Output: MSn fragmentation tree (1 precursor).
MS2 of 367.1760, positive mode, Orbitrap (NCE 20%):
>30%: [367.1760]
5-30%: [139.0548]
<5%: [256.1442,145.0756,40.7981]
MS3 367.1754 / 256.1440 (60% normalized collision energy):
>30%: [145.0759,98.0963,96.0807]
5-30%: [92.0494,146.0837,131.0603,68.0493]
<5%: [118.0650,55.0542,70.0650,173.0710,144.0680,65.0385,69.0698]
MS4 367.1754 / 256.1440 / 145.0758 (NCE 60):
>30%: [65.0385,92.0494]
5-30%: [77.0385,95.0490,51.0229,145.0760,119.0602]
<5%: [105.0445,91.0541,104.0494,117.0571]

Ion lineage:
C20H23N4O3+, minus C5H5NO2 gives C15H18N3O+, minus C6H9NO gives C9H9N2+
Adduct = [M+H]+
Formula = C20H22N4O3
Smiles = O=C(NCc1nc2ccccc2n1CC(=O)N1CCCCC1)c1ccco1
